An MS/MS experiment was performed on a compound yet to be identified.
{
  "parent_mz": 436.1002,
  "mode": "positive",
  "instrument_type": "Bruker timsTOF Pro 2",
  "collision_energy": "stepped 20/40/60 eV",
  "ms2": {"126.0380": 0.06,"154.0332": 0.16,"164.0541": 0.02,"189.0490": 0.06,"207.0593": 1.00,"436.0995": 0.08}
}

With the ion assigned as [M+H]+, the free molecule has mass 436.1002 - 1.0073 = 435.0929.
Q: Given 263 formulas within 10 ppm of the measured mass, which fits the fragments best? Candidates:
C21H16F3NO6 -0.1 ppm, 100%
C19H13N7O6 +0.4 ppm, 100%
C11H14F5N7O6 +0.8 ppm, 100%
C19H21N3O5S2 +1.5 ppm, 100%
C19H21N3O5S2 or C19H13N7O6? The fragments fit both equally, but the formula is C19H21N3O5S2 (+1.5 ppm, RDBE 11).
So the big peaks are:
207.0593 C10H11N2OS+, loss of C9H11NO4S
189.0490 C10H9N2S+, loss of C9H13NO5S
154.0332 C7H8NOS+, loss of C12H14N2O4S
126.0380 C6H8NS+, loss of C13H14N2O5S
For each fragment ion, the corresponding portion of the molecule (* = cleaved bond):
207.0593 *C(C)c1nc2sc(C)c(C)c2c(=O)[nH]1
We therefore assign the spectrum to Cc1sc2nc(C(C)OC(=O)CCNS(=O)(=O)c3ccccc3)[nH]c(=O)c2c1C, a compound of formula C19H21N3O5S2.
